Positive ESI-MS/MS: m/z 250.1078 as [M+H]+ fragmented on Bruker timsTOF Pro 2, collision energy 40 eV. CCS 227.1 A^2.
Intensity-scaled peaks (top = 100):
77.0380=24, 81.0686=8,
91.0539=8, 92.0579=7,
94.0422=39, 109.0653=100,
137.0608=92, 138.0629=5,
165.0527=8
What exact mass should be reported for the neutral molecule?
249.1001
Candidate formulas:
C13H15NO4 (+1.7 ppm), C8H16ClN5O2 (+5.1 ppm), C11H12FN5O (-8.3 ppm); 10 CHNOPSFCl formulas within 10 ppm
What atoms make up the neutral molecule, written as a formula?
C13H15NO4
Can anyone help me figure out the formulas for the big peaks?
137.0608 C8H9O2+; 109.0653 C7H9O+; 94.0422 C6H6O+; 91.0539 C7H7+; 81.0686 C6H9+; 77.0380 C6H5+
Telltale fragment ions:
91.0539 = benzyl/tropylium, 77.0380 = phenyl
Deduced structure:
COc1ccc(C(NC(=O)C2CC2)C(=O)O)cc1
